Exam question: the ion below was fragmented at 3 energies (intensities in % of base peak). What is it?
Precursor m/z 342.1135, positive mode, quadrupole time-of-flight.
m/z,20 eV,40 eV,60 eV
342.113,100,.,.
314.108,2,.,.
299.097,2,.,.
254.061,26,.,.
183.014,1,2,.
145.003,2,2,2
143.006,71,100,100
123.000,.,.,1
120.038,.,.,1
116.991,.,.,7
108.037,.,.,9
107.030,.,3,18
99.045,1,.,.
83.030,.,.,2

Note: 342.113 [C14H18ClFN5O2+] is the top peak at low CE, replaced by 143.006 [C7H5ClF+] once the energy is high.
Q: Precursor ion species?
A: [M+H]+
Q: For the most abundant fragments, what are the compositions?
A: 254.061 C10H10ClFN5+, 143.006 C7H5ClF+, 107.030 C7H4F+
Q: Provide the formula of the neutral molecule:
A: C14H17ClFN5O2
Q: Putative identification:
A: 1-[(3-chloro-4-fluorophenyl)methyl]-N-[(1,4-dioxan-2-yl)methyl]-N-methyl-1H-1,2,3,4-tetrazol-5-amine
Q: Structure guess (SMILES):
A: CN(CC1COCCO1)c1nnnn1Cc1ccc(F)c(Cl)c1
